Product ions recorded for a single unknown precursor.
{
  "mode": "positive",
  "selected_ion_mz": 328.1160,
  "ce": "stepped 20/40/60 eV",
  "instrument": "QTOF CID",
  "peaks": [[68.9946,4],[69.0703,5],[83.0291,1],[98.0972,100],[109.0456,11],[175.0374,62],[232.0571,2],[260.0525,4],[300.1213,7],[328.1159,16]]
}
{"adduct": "[M+H-NH3]+", "formula": "C16H19F3N2O3", "smiles": "NC(=O)CN(C(=O)Cc1ccc(OC(F)(F)F)cc1)C1CCCC1"}
